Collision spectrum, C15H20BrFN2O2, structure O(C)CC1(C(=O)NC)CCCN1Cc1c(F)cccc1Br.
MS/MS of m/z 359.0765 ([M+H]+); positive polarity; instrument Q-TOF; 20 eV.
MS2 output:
**over 30%** 300.040	359.077
**5 to 30%** 327.051
**up to 5%** 186.955	270.030	296.009
